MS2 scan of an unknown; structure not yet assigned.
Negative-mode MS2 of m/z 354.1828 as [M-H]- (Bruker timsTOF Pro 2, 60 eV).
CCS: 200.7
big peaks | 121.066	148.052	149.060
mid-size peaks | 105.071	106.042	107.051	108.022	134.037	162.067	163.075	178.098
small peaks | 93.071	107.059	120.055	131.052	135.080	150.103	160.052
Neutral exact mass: 355.1896. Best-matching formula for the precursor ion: C20H24N3O3-. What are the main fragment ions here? 162.067 C8H8N3O-; 149.060 C9H9O2-; 121.066 C8H9O-. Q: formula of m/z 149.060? C9H9O2-. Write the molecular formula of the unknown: C20H25N3O3. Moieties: amide, benzene ring, pyrimidine. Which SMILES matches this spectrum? c1(NC(=O)C(C)(C)c2ccc3c(c2)OCCO3)cnc(C(C)(C)C)nc1.
